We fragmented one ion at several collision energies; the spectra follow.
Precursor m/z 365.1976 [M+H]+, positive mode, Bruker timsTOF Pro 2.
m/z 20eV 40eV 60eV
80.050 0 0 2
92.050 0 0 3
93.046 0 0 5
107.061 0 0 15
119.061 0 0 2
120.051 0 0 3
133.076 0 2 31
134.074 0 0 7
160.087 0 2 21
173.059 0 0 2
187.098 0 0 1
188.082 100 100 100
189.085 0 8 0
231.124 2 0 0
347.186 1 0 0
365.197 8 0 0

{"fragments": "188.082 C10H10N3O+; 160.087 C9H10N3+", "formula": "C21H24N4O2", "name": "N-[2-(2,3-dihydro-1H-inden-5-yloxy)ethyl]-2,5,7-trimethylpyrazolo[1,5-a]pyrimidine-3-carboxamide", "smiles": "Cc1cc(C)n2nc(C)c(C(=O)NCCOc3ccc4c(c3)CCC4)c2n1"}
